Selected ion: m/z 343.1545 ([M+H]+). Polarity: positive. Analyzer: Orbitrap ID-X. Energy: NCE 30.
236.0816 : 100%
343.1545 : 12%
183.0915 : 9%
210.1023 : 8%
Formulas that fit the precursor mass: C11H24F2N6S2 (+0.1 ppm), C13H22N6O3S (-0.5 ppm), C21H18N4O (-2.4 ppm), C10H20F2N6O5 (+2.6 ppm), C10H23FN6O4S (-3.9 ppm); 25 CHNOPSFCl formulas within 5 ppm
Top-ranked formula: C21H18N4O
Identify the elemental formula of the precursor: C21H19N4O+
Record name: 1-BENZYL-3-{2-PHENYLIMIDAZO[1,2-A]PYRIDIN-3-YL}UREA
Proposed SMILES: c1cccc(CNC(=O)Nc2c(-c3ccccc3)nc3ccccn23)c1
